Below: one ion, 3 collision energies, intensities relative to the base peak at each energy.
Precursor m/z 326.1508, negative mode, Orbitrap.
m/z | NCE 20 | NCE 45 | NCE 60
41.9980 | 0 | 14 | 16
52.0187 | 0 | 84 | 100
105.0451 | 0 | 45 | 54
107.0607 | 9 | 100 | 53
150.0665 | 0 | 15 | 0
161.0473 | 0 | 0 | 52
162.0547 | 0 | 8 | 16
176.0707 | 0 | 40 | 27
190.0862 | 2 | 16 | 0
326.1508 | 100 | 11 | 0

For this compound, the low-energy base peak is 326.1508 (C18H20N3O3-) and the high-energy base peak is 52.0187 (C3H2N-).
What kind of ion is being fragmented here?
[M-H]-
Composition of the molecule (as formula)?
C18H21N3O3
Structure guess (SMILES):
COc1cc2c(cc1OC)C(NC(=O)c1n[nH]c3c1CCC3)CC2
